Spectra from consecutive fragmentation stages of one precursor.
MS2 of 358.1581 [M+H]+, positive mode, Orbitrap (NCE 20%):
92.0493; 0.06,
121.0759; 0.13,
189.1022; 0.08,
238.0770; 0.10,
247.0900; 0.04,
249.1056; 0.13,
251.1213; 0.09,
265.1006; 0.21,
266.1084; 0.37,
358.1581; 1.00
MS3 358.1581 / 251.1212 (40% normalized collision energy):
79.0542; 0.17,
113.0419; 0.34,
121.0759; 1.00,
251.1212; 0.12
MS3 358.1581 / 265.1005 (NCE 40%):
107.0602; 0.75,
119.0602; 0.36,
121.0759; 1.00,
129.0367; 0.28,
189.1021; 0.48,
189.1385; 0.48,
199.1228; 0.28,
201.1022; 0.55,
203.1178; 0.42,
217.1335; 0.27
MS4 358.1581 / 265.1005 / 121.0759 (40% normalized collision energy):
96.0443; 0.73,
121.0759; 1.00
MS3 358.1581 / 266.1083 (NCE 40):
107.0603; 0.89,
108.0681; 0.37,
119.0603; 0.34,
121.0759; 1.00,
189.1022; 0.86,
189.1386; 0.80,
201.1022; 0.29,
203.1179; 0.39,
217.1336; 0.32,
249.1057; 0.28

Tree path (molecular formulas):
C19H24N3O2S+, minus C6H5NO gives C13H19N2OS+
C19H24N3O2S+, minus C6H7N gives C13H17N2O2S+, minus C6H8O2S gives C7H9N2+
C19H24N3O2S+, minus C6H6N gives C13H18N2O2S+
Formula: C19H23N3O2S
Smiles: O=S1(=Nc2ccccc2)CCC2(CC1)CN(c1ccccn1)CCO2
